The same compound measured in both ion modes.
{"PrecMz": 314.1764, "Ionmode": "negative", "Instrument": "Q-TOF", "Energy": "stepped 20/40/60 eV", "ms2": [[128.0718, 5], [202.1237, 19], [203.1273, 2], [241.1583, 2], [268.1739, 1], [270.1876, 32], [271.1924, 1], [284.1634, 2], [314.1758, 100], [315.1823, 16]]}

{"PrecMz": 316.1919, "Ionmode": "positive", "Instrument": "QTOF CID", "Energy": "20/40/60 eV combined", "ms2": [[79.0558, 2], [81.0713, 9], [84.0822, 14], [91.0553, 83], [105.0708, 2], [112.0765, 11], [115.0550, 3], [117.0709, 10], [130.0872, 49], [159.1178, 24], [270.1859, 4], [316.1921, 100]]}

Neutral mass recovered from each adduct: 315.1837 from 314.1764 as [M-H]-, 315.1846 from 316.1919 as [M+H]+.
Formula: C19H25NO3
Which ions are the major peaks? from the [M-H]- precursor, 270.1876 C18H24NO-, 202.1237 C13H16NO-, 128.0718 C6H10NO2-
Top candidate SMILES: CC1(C(=O)O)CCN(C(=O)C2CCC(c3ccccc3)CC2)C1
